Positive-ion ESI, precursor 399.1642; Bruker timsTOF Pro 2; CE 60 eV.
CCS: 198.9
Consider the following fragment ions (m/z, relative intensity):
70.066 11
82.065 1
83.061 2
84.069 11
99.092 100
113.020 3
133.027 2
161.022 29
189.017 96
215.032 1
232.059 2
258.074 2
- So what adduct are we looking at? [M+H]+
- From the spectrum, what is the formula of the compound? C18H21F3N4O3
- Compound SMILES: N1(Cc2nc(C(C)C)no2)CCN(C(=O)c2ccc(C(F)(F)F)cc2O)CC1
